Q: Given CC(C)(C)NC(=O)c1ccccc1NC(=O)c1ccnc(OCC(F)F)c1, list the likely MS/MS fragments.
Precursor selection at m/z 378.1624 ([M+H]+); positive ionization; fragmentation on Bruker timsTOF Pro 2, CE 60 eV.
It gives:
mass/charge & height & label \\
195.056 & 100 & C12H7N2O+ \\
223.051 & 65 &  \\
146.025 & 27 &  \\
140.050 & 22 & C7H7FNO+ \\
130.030 & 21 &  \\
241.062 & 20 & C13H9N2O3+ \\
167.061 & 15 & C8H8FN2O+ \\
168.068 & 14 & C11H8N2+ \\
94.029 & 12 & C5H4NO+ \\
145.041 & 8 &  \\
184.064 & 7 & C8H9FN2O2+ \\
144.045 & 6 &  \\
Ion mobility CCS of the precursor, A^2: 193.7
